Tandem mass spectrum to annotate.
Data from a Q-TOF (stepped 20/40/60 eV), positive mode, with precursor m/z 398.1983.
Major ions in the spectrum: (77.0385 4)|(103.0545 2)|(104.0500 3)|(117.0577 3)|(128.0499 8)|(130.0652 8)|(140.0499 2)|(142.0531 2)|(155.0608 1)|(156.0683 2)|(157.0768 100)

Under [M+H]+, neutral M equals 398.1983 - 1.0073 = 397.1910 Da.
Taking C24H23N5O from the 68 candidates at 10 ppm (+1.9 ppm error, RDBE 16).
MS2 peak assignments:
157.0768 C10H9N2+, loss of C14H15N3O
128.0499 C9H6N+, loss of C15H18N4O
77.0385 C6H5+, loss of C18H19N5O; phenyl
It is 3-cyclopropyl-N-methyl-1-phenyl-N-[(1-phenyl-1H-pyrazol-4-yl)methyl]-1H-pyrazole-5-carboxamide, C24H23N5O; SMILES string CN(Cc1cnn(-c2ccccc2)c1)C(=O)c1cc(C2CC2)nn1-c1ccccc1.
